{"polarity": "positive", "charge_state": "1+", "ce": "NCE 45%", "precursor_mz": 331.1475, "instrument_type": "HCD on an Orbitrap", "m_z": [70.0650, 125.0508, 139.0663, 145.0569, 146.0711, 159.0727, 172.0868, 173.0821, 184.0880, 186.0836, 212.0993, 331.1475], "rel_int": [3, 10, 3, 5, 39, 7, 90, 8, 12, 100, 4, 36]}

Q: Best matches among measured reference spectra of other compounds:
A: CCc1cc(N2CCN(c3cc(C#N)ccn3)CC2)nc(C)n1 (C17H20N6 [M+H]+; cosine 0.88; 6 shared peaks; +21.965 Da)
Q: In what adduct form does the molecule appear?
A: [M+H]+
Q: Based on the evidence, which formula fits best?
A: C16H16F2N6
Q: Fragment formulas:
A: 212.0993 C10H12F2N3+; 186.0836 C8H10F2N3+; 173.0821 C9H9N4+; 172.0868 C10H10N3+; 146.0711 C8H8N3+; 145.0569 C6H7F2N2+; 125.0508 C6H6FN2+
Q: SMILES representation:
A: Cc1nc(C(F)F)cc(N2CCN(c3ncccc3C#N)CC2)n1
